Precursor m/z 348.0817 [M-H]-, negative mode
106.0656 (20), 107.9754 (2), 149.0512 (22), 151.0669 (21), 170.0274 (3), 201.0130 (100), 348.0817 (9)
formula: C16H16FN3O3S
smiles: Cc1ccccc1NC(=O)CN1c2cc(F)ccc2N(C)S1(=O)=O
instrument: Orbitrap ID-X
collision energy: NCE 20
